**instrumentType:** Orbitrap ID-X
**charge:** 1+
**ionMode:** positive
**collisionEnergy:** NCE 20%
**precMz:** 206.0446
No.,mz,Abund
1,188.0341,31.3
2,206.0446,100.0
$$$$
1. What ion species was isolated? [M+H]+
2. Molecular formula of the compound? C10H7NO4
3. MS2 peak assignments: 188.0341 C10H6NO3+
4. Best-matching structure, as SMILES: O=C(O)c1ccc(-c2ccco2)[nH]c1=O
